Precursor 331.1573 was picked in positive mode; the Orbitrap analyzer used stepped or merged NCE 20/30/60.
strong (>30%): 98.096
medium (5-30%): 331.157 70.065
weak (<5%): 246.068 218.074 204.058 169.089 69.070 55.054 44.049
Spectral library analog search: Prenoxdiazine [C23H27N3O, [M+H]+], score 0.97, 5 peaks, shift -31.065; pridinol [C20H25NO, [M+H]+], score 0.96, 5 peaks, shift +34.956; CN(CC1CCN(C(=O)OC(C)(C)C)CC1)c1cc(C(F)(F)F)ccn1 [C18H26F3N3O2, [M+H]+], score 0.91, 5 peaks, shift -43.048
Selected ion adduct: [M+H]+
Which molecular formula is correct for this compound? C19H23ClN2O
Annotate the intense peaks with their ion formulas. 218.074 C13H13ClN+, 98.096 C6H12N+, 70.065 C4H8N+, 55.054 C4H7+
Unsaturation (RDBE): 9
Compound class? Substituted pyrroles
Which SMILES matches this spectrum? Cc1cc(C(=O)CN2CCCCC2)c(C)n1-c1ccc(Cl)cc1
